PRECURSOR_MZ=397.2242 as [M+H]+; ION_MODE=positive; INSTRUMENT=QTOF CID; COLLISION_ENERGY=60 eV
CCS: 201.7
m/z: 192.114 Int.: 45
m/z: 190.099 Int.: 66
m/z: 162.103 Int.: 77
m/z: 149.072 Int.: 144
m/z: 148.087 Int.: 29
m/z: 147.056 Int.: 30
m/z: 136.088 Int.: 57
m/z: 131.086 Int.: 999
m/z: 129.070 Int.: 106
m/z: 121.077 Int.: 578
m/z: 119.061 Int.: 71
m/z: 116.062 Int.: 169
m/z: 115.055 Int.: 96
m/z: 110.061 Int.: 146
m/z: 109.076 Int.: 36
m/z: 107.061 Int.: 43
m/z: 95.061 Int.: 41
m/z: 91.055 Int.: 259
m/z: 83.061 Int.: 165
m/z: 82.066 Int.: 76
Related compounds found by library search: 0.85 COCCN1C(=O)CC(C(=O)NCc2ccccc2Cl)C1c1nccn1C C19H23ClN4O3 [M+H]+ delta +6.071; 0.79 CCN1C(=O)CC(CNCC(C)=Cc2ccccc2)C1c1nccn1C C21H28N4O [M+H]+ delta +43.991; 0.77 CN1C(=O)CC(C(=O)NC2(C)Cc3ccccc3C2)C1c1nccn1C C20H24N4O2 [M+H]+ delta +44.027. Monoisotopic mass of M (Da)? 396.2161. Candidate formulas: C22H28N4O3 (+2.0 ppm), C21H32O7 (+5.4 ppm), C17H34F2N4S2 (-6.0 ppm), C15H33FN6OS2 (+7.1 ppm), C22H33FO3S (+8.8 ppm); 63 CHNOPSFCl formulas within 10 ppm. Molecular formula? C22H28N4O3. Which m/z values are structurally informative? 91.055 = benzyl/tropylium. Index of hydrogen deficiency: 11. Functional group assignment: amide, lactam, methoxy, benzene ring, imidazole. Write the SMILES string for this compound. COCCN1C(=O)CC(C(=O)NCc2ccc3c(c2)CCC3)C1c1nccn1C.
